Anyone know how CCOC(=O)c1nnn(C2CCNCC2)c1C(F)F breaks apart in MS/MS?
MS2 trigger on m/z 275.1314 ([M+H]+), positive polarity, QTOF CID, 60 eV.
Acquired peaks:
73.009|19%;77.039|23%;80.050|26%;82.066|36% "C5H8N+";
83.030|17%;84.082|100% "C5H10N+";93.058|23%;94.065|24%;
98.041|45%;104.050|28%;117.040|17%;124.056|43%
Collision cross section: 164.1
